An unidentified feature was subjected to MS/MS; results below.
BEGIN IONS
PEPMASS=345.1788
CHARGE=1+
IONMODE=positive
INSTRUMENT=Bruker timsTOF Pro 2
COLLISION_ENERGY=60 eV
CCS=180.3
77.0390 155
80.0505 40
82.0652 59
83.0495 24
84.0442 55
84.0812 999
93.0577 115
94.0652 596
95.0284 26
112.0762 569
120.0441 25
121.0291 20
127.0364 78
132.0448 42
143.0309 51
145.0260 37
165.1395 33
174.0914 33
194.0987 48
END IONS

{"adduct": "[M+H]+", "formula": "C17H23F3N2O2", "smiles": "CCC(CNC(=O)C1CCNCC1)Oc1ccccc1C(F)(F)F"}
